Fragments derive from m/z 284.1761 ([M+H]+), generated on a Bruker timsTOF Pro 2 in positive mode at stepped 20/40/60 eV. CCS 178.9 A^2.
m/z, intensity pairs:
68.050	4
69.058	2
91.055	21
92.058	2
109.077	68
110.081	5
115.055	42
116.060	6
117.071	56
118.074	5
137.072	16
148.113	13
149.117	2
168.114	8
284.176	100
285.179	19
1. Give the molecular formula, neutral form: C17H21N3O
2. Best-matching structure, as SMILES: Cc1n[nH]c(C)c1CC(=O)N(C)C1Cc2ccccc2C1
